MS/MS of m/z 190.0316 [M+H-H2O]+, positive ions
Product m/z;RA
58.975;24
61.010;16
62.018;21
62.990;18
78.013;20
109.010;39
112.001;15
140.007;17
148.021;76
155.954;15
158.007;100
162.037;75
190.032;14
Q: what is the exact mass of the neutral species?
207.0354
Write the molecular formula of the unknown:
C10H9NO2S
Can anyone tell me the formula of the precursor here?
C10H8NOS+
Top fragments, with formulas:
162.037 C9H8NS+; 148.021 C8H6NS+
What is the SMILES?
O=C(O)CCc1nc2ccccc2s1
Instrument:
Orbitrap ID-X
CE:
NCE 45%
